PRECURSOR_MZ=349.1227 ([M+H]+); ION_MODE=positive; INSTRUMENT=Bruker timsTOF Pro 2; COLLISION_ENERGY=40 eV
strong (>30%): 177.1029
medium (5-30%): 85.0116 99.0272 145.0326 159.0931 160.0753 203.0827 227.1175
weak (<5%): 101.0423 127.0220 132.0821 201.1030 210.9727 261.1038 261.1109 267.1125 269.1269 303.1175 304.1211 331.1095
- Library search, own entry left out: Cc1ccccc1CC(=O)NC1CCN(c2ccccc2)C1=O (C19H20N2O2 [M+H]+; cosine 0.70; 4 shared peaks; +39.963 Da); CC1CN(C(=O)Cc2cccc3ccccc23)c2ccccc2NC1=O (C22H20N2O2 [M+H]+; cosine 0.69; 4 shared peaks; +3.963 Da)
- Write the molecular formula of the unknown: C17H20N2O4S
- Structural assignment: O=C(CC1(C(=O)O)CCSC1)Nc1cccc(N2CCCC2=O)c1
